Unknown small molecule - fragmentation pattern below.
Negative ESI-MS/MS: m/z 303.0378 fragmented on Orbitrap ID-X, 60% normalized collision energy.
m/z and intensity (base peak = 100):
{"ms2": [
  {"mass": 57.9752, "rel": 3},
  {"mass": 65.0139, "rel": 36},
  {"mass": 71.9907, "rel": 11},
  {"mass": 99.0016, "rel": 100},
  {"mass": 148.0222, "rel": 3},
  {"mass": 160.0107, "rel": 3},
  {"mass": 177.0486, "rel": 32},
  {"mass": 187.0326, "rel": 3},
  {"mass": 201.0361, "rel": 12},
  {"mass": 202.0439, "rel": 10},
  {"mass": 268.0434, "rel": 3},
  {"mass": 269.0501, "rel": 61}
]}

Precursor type [M-H]-; M(neutral) = 303.0378 + 1.0073 = 304.0451 Da.
Note: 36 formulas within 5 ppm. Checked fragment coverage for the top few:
C13H12N4OS2 -0.6 ppm, 83%
C7H11F3N4O4S -0.8 ppm, 83%
C10H10F2N4O3S +3.0 ppm, 83%
C10H13FN4O2S2 -4.3 ppm, 83%
Tie-break: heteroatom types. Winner C13H12N4OS2 (-0.6 ppm, RDBE 10); runner-up C7H11F3N4O4S needs more element kinds.
Main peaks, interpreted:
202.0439 C10H8N3S-, loss of C3H3NOS
201.0361 C10H7N3S-, loss of C3H4NOS
187.0326 C10H7N2S-, loss of C3H4N2OS
177.0486 C9H9N2S-, loss of C4H2N2OS
99.0016 C3H3N2S-, loss of C10H8N2OS
Candidate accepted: Cc1cc(C)c2c(N)c(C(=O)Nc3nccs3)sc2n1, C13H12N4OS2.
A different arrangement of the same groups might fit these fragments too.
